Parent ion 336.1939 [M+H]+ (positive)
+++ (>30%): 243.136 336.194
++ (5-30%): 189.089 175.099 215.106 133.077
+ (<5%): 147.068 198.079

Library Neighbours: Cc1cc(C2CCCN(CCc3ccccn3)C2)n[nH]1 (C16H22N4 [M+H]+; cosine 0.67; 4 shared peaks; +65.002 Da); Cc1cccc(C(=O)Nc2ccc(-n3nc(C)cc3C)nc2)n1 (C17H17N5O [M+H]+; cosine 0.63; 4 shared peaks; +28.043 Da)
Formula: C18H21N7
Fragments: 243.136 C12H15N6+; 215.106 C10H11N6+; 189.089 C8H9N6+; 175.099 C9H11N4+; 133.077 C8H9N2+
Smiles: Nc1nc(N2CCCC(Nc3ccccc3)C2)cc(-n2cccn2)n1
Instrument: Bruker timsTOF Pro 2
Collision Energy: stepped 20/40/60 eV
Ccs: 176.2
